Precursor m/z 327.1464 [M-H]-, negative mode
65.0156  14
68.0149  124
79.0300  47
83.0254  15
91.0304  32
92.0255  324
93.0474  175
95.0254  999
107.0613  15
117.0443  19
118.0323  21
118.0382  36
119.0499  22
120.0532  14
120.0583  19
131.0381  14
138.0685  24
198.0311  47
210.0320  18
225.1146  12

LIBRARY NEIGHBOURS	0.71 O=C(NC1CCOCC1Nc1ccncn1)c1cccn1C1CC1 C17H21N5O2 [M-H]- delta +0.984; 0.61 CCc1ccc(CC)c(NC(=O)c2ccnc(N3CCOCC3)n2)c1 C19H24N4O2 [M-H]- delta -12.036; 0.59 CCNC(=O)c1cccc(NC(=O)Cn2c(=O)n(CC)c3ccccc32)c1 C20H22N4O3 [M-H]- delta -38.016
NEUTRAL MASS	328.1535
CANDIDATE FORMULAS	C17H20N4O3 (+0.4 ppm), C9H24N6O5S (+2.4 ppm), C12H26FN2O5P (-8.1 ppm); 44 CHNOPSFCl formulas within 10 ppm
FORMULA	C17H20N4O3
FRAGMENTS	92.0255 C4H2N3-; 91.0304 C5H3N2-; 79.0300 C4H3N2-
GROUPS	amide, methoxy, benzene ring, morpholine, pyrimidine
SMILES	COCc1cccc(NC(=O)c2ccnc(N3CCOCC3)n2)c1
INSTRUMENT	Bruker timsTOF Pro 2
COLLISION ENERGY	60 eV
CCS	189.5
